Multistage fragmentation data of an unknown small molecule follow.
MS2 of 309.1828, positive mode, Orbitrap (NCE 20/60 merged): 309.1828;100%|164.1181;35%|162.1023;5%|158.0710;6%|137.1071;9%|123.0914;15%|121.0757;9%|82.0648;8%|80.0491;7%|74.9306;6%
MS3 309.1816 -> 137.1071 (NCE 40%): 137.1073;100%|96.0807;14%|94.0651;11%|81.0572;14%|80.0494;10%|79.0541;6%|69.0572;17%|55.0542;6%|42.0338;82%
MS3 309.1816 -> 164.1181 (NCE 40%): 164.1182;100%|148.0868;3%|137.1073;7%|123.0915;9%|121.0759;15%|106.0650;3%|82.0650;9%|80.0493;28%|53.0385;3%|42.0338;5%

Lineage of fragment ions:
C17H21N6+ -(C8H7N3)-> C9H14N3+
Q: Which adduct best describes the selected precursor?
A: [M+H]+
Q: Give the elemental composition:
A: C17H20N6
Q: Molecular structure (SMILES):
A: Cc1nc(C)c(C)c(N2CCN(c3cnccc3C#N)CC2)n1
